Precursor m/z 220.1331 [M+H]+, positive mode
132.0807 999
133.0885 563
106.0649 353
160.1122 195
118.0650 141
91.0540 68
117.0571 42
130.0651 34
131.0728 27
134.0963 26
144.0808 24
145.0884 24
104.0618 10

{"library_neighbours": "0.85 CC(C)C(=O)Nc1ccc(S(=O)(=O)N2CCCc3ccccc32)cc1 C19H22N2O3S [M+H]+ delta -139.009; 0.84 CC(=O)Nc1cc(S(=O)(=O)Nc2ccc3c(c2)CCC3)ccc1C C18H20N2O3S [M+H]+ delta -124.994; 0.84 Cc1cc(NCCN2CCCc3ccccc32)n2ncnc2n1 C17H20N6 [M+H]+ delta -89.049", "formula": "C13H17NO2", "fragments": "160.1122 C11H14N+, 133.0885 C9H11N+, 132.0807 C9H10N+, 130.0651 C9H8N+, 118.0650 C8H8N+, 117.0571 C8H7N+, 106.0649 C7H8N+, 91.0540 C7H7+", "neutral_losses": "C2H4O2 (acetic acid) to 160.1122", "diagnostic_ions": "91.0540 = benzyl/tropylium", "smiles": "CC(CC(=O)O)N1CCCc2ccccc21", "instrument": "Orbitrap ID-X", "collision_energy": "60% (normalized)"}
